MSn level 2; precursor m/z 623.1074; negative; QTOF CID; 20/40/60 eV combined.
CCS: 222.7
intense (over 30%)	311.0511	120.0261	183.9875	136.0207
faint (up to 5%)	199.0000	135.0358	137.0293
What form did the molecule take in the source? [2M-H]-. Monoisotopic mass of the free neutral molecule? 312.0580. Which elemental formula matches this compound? C13H13FN2O4S. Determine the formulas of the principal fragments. 183.9875 C7H3FNO2S-; 120.0261 C7H3FN-. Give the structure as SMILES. CC1(C(=O)O)CCCN1S(=O)(=O)c1cccc(F)c1C#N.
